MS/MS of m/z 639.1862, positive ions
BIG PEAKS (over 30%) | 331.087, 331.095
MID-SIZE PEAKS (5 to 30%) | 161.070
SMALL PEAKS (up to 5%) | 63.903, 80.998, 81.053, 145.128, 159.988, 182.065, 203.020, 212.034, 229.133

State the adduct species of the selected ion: [2M+Na]+
Mass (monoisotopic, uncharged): 308.0983
MolecularFormula: C18H16N2OS
Sum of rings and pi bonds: 12
Assigned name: 4-(3-phenylpyrrolidine-1-carbonyl)-1,3-benzothiazole
Annotation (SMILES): O=C(c1cccc2scnc12)N1CCC(c2ccccc2)C1
Which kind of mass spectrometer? Bruker timsTOF Pro 2
Collision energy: 60 eV
Collision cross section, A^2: 286.9
